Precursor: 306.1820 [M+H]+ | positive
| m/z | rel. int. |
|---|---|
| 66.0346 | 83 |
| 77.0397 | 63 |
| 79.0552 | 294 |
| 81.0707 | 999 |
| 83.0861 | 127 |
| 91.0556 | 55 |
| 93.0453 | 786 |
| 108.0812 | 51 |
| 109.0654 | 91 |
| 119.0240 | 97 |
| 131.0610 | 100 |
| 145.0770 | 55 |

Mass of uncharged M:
305.1739
Formulas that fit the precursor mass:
C16H23N3O3 (+2.6 ppm), C14H20FN7 (-5.6 ppm), C16H23F4N (-6.4 ppm), C16H26ClF2N (+8.3 ppm); 15 CHNOPSFCl formulas within 10 ppm
Which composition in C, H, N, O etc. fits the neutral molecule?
C16H23N3O3
Substructures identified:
carboxylic acid, amide, pyridine
Resolved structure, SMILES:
CC(C)NC(=O)C1CCCC(Nc2cccc(C(=O)O)n2)C1
Instrument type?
Bruker timsTOF Pro 2
Collision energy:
60 eV
CCS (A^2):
176.6
